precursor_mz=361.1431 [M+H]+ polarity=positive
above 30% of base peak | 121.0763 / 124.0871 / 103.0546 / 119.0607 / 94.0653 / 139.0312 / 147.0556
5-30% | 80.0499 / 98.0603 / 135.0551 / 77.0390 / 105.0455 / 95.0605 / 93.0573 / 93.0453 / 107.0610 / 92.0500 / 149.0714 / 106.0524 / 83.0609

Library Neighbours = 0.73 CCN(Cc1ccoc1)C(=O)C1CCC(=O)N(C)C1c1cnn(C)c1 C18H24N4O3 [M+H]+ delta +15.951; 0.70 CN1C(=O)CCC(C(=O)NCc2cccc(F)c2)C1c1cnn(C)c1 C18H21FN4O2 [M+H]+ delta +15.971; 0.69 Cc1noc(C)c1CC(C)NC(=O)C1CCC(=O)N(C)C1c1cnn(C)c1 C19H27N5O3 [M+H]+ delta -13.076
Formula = C18H21ClN4O2
Smiles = CN1C(=O)CC(C(=O)NCCc2cccc(Cl)c2)C1c1cnn(C)c1
Instrument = Bruker timsTOF Pro 2
Collision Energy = 60 eV
Ccs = 181.8
